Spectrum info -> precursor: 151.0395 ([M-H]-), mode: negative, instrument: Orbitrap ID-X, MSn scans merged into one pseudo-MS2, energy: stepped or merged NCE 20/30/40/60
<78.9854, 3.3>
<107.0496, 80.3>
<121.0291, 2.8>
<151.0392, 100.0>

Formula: C8H8O3
Precursor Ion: C8H7O3-
Fragments: 107.0496 C7H7O-
Class: Benzenoids > Benzene and substituted derivatives
Np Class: Shikimates and Phenylpropanoids / Phenylpropanoids (C6-C3) / Cinnamic acids and derivatives
Groups: carboxylic acid; alcohol; benzene ring
Smiles: c1cccc(C(O)C(=O)O)c1
